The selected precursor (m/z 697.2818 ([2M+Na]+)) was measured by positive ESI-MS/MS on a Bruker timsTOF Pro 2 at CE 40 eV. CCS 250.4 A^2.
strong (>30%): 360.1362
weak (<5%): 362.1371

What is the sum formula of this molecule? C16H23N3O3S. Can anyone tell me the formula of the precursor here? C32H46N6NaO6S2+.
